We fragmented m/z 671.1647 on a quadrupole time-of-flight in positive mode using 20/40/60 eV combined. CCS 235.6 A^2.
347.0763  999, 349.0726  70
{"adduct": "[2M+Na]+", "formula": "C11H15F3N4O2S"}
